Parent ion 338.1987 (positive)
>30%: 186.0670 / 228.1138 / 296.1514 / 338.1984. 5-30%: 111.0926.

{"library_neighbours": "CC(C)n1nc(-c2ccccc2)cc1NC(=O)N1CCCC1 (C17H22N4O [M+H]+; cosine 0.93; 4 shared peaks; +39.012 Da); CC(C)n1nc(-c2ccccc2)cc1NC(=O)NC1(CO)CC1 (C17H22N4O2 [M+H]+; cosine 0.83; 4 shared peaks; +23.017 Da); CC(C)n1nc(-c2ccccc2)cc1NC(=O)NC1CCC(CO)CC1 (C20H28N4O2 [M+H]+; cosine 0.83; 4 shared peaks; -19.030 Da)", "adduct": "[M+H]+", "neutral_mass": "337.1903", "formula": "C19H23N5O", "neutral_losses": "C3H6 (propene) to 296.1514", "smiles": "CC(C)n1nc(-c2ccccc2)cc1NC(=O)N(CCC#N)C1CC1", "instrument": "Bruker timsTOF Pro 2", "collision_energy": "20 eV", "ccs": "186.1"}
